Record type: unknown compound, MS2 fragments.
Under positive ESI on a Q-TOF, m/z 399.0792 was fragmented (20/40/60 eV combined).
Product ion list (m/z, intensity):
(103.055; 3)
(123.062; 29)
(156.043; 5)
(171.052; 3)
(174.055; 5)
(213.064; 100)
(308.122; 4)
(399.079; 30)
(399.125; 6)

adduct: [M+Na]+
formula: C18H17FN2O4S
smiles: COc1ccc(-c2noc(CS(=O)(=O)C(C)c3ccccc3F)n2)cc1
